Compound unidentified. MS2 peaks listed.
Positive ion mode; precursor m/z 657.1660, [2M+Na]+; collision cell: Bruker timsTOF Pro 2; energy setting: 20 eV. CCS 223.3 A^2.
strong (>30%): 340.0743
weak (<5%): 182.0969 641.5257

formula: C14H14F3NO4
name: 1-{2-[4-(trifluoromethoxy)phenyl]acetyl}pyrrolidine-3-carboxylic acid
smiles: O=C(O)C1CCN(C(=O)Cc2ccc(OC(F)(F)F)cc2)C1
